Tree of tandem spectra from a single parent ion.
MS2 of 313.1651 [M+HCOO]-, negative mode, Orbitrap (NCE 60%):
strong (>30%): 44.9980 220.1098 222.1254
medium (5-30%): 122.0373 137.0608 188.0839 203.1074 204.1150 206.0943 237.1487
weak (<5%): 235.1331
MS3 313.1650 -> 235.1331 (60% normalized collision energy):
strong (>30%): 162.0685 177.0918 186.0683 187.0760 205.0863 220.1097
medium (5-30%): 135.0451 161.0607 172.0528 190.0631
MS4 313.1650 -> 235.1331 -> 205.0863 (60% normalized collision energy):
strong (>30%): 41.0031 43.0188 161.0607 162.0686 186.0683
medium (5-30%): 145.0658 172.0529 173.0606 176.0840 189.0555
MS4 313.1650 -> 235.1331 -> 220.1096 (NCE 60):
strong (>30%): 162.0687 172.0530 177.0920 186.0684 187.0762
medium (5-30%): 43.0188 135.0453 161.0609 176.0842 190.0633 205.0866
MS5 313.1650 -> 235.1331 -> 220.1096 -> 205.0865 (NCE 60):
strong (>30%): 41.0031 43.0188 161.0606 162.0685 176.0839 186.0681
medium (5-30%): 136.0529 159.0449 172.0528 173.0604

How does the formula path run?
C16H25O6- -(C2H6O3)-> C14H19O3- -(C2H6)-> C12H13O3-
C16H25O6- -(C2H6O3)-> C14H19O3- -(CH3)-> C13H16O3- -(CH3)-> C12H13O3-
Chemical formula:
C15H24O4
Class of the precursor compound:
Organic oxygen compounds > Organooxygen compounds > Carbonyl compounds
Predicted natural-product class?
Terpenoids > Sesquiterpenoids
Write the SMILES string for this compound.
CC1=CC(=O)C2C(C)(C)CC(O)CC2(C)C1(O)CO
What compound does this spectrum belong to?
Ustusol b
